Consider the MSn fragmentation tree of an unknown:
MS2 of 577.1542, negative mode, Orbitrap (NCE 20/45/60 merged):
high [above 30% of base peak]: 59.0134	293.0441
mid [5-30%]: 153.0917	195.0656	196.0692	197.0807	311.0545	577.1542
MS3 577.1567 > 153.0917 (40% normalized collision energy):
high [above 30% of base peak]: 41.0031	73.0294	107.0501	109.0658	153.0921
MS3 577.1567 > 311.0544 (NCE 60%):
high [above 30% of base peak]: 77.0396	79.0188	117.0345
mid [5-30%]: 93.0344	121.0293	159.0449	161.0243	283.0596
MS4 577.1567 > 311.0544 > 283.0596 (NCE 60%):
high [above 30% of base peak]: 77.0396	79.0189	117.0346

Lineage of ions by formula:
C27H29O14- -(C10H18O8)-> C17H11O6- -(CO)-> C16H11O5-
Question: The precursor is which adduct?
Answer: [M-H]-
Question: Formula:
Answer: C27H30O14
Question: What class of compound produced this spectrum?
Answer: Flavonoids / Flavonoid glycosides
Question: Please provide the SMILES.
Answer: OC1C(CO)OC(c2c(O)cc3oc(-c4ccc(O)cc4)cc(=O)c3c2O)C(OC2OC(C)C(O)C(O)C2O)C1O
Question: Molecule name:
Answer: isovitexin 2''-O-rhamnoside
Question: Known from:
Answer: Tripterospermum japonicum, Tripterospermum chinense, Crataegus pinnatifida, Crataegus monogyna
